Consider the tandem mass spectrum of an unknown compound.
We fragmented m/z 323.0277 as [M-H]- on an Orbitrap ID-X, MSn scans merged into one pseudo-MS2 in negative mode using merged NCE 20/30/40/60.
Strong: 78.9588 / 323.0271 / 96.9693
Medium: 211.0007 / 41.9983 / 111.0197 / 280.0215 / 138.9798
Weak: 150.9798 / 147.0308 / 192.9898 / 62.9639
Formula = C9H13N2O9P
Smiles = O=c1ccn(C2OC(COP(=O)(O)O)C(O)C2O)c(=O)[nH]1
Name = Uridine 5'-monophosphate
